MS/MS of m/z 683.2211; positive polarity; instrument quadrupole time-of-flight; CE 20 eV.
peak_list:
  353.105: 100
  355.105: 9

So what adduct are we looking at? [2M+Na]+. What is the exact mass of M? 330.1150. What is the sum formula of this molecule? C16H18N4O2S. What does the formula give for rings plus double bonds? 10.
